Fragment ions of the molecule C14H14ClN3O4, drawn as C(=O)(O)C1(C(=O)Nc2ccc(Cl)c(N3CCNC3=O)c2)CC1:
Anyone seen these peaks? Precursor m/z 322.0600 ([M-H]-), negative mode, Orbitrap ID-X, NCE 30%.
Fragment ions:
41.9981: 29, 209.0481: 2, 210.0434: 74
235.0638: 27, 242.0929: 29, 278.0695: 100
